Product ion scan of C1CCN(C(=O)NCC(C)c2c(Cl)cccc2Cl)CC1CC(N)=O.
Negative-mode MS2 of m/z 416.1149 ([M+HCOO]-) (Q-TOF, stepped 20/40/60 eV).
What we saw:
medium (5-30%): 141.1032 330.0977 196.1106 371.1011
strong (above 30% of base peak): 172.9926 370.1112
